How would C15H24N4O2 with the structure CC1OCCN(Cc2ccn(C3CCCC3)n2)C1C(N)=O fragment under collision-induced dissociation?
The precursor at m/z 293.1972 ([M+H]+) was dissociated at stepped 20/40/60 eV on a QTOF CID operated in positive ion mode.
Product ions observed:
peak;Peak m/z;Rel. Int.;Annotation
1;69.070;0.02;C5H9+
2;81.045;0.79;C4H5N2+
3;83.061;0.02;C4H7N2+
4;149.108;1.00;C9H13N2+
5;248.176;0.14;C14H22N3O+
6;293.198;0.22;C15H25N4O2+
CCS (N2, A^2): 168.1
